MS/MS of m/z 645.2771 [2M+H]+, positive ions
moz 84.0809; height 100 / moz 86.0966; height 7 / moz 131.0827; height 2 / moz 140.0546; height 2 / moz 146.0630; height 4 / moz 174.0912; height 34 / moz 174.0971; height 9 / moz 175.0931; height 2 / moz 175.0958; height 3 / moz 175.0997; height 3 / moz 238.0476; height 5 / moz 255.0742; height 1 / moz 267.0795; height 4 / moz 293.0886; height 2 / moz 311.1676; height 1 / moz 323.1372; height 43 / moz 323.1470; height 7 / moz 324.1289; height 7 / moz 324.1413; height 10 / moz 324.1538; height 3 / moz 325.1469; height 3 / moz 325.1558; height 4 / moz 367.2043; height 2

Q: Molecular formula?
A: C16H22N2O3S
Q: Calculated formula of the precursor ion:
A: C32H45N4O6S2+
Q: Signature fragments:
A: 84.0809 = tetrahydropyridinium (piperidine type)
Q: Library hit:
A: N-[3-(piperidine-1-sulfonyl)phenyl]cyclobutanecarboxamide
Q: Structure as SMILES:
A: O=C(Nc1cccc(S(=O)(=O)N2CCCCC2)c1)C1CCC1
Q: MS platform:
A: Bruker timsTOF Pro 2
Q: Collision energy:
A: 60 eV
Q: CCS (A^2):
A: 244.0
